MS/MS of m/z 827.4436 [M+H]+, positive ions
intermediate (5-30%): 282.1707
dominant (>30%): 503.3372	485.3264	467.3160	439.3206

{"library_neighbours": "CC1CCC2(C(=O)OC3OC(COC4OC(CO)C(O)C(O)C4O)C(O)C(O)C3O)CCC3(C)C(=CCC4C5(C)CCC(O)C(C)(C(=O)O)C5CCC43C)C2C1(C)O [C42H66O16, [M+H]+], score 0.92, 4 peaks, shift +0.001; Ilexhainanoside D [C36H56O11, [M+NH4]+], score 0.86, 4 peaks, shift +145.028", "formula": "C42H66O16", "class": "Prenol lipids / Triterpenoids", "smiles": "CC1(C)CCC2(C(=O)OC3OC(COC4OC(CO)C(O)C(O)C4O)C(O)C(O)C3O)CCC3(C)C(=CCC4C5(C)CCC(O)C(C)(C(=O)O)C5CCC43C)C2C1O", "instrument": "Orbitrap ID-X", "collision_energy": "15% (normalized)"}
